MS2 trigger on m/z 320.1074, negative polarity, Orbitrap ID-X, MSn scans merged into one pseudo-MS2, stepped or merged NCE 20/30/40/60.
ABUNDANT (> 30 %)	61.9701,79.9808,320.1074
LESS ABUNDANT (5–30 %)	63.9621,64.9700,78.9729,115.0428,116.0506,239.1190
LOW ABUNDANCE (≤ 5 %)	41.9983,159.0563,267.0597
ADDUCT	[M-H]-
NEUTRAL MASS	321.1147
FORMULA	C15H19N3O3S
SMILES	NS(=O)(=O)CC1CCCN(C(=O)c2cc3ccccc3[nH]2)C1
